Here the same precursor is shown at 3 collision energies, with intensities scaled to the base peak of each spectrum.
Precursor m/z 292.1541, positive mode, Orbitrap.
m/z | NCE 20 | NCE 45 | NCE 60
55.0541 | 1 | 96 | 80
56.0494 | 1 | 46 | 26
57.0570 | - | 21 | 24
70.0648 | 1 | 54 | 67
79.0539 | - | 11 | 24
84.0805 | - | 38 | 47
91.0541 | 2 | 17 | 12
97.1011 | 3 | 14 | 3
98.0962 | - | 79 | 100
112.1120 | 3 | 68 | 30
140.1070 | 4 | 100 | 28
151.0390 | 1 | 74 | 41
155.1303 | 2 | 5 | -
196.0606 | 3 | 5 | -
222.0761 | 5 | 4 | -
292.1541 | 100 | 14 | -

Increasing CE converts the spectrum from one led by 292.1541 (C16H22NO4+) to one led by 98.0962 (C6H12N+).
- The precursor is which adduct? [M+H]+
- MolecularFormula: C16H21NO4
- In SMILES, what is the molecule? CC1CCCC(C)N1C(=O)COc1ccc(C(=O)O)cc1
